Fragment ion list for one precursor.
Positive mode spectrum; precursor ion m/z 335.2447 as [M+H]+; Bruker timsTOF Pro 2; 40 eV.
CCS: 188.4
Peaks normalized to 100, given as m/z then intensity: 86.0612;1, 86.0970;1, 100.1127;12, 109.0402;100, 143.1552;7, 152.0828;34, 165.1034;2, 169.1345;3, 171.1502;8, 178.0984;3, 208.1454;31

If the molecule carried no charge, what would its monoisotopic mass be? 334.2369. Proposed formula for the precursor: C18H31N4O2+. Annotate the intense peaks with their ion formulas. 208.1454 C11H18N3O+, 152.0828 C7H10N3O+, 109.0402 C5H5N2O+. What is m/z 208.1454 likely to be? C11H18N3O+. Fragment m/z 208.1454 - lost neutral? C7H13NO. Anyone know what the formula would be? C18H30N4O2. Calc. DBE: 6. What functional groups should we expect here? amide, lactam, piperazine, pyrazole. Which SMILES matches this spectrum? Cc1nn(C(C)(C)C)cc1C(=O)N1CCN(CC(C)C)C(=O)C1C.
